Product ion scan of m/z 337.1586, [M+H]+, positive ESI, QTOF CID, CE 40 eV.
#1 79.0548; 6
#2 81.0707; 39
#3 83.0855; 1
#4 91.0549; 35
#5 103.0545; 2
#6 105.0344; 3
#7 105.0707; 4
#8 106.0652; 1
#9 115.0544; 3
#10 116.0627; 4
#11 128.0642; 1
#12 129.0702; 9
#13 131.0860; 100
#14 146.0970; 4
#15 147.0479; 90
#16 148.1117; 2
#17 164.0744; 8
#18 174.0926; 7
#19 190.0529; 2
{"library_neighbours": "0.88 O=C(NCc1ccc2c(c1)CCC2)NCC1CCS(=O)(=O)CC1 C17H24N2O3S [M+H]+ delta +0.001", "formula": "C17H24N2O3S", "fragments": "174.0926 C11H12NO+; 164.0744 C6H14NO2S+; 147.0479 C6H11O2S+; 131.0860 C10H11+; 129.0702 C10H9+; 91.0549 C7H7+; 81.0707 C6H9+; 79.0548 C6H7+", "name": "1-[(1,1-dioxo-1lambda6-thian-4-yl)methyl]-3-[(2-phenylcyclopropyl)methyl]urea", "smiles": "O=C(NCC1CCS(=O)(=O)CC1)NCC1CC1c1ccccc1"}
